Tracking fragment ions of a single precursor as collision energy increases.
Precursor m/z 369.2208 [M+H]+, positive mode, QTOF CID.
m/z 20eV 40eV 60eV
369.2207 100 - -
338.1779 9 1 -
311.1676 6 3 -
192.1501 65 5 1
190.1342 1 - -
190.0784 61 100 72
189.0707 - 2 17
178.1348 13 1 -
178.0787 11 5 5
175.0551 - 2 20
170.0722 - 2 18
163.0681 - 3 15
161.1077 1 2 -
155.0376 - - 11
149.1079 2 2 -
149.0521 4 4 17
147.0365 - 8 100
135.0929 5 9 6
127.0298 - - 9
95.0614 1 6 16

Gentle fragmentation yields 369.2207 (C20H26FN6+) as the main ion, while stronger fragmentation makes 147.0365 (C8H4FN2+) the main ion.
- What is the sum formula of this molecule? C20H25FN6
- Name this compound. 8-fluoro-N-methyl-N-{[(2R,3S)-1-methyl-2-(1-methyl-1H-pyrazol-4-yl)piperidin-3-yl]methyl}quinazolin-4-amine
- Deduced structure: CN(CC1CCCN(C)C1c1cnn(C)c1)c1ncnc2c(F)cccc12
